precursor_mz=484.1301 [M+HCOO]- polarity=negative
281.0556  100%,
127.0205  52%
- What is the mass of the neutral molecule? 439.1314
- Determine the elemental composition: C21H21N5O4S
- Enter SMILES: c1(OC)c(OC)cc(C(=O)Nc2ccc(-c3nn4c(CC)nnc4s3)cc2)cc1OC
- Instrument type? Orbitrap ID-X
- Collision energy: NCE 60
